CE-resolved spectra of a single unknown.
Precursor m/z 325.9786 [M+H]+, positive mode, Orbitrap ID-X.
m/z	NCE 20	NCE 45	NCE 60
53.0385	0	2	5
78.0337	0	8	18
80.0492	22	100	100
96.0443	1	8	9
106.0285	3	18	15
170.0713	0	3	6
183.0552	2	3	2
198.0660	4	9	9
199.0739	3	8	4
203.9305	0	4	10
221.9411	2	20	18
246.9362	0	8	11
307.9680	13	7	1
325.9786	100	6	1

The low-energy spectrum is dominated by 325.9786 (C11H9IN3O+), the high-energy spectrum by 80.0492 (C5H6N+).
1. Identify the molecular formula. C11H8IN3O
2. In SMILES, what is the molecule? O=C(Nc1ccc(I)cn1)c1cccnc1
